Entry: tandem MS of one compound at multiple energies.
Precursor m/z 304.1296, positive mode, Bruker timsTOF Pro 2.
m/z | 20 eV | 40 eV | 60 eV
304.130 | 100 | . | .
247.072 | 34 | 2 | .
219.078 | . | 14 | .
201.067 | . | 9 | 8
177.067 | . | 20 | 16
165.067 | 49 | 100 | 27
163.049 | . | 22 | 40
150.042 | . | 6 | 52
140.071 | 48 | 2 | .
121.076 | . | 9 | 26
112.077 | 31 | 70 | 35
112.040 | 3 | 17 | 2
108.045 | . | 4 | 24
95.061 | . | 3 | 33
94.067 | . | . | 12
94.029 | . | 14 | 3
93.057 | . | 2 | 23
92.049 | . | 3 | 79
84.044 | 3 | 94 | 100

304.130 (C15H18N3O4+) is most intense at low collision energy but is overtaken by 84.044 (C4H6NO+) at high collision energy.
ADDUCT	[M+H]+
FRAGMENTS	247.072 C12H11N2O4+; 219.078 C11H11N2O3+; 177.067 C9H9N2O2+; 165.067 C8H9N2O2+; 163.049 C8H7N2O2+; 150.042 C7H6N2O2+; 140.071 C7H10NO2+; 121.076 C7H9N2+
FORMULA	C15H17N3O4
NAME	1-ethyl-N-(3-methyl-2-oxo-2,3-dihydro-1,3-benzoxazol-6-yl)-5-oxopyrrolidine-3-carboxamide
SMILES	CCN1CC(C(=O)Nc2ccc3c(c2)oc(=O)n3C)CC1=O
